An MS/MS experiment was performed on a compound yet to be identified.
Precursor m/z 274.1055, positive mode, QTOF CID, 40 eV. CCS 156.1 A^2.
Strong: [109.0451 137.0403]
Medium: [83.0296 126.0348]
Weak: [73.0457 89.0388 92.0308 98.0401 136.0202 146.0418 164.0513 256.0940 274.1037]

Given [M+H]+, one obtains M = 274.1055 - 1.0073 = 273.0982 Da.
Accurate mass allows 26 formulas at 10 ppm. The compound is C13H14F3NO2 (+2.1 ppm, 6 rings plus double bonds).
Key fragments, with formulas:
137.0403 C8H6FO+, loss of C5H9F2NO
126.0348 C6H5FNO+, loss of C7H10F2O
109.0451 C7H6F+, loss of C6H9F2NO2; fluorobenzyl
83.0296 C5H4F+, loss of C8H11F2NO2
73.0457 C4H6F+, loss of C9H9F2NO2
Match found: C13H14F3NO2 / c1(F)cccc(C(=O)N2CCC(O)(C(F)F)C2)c1C
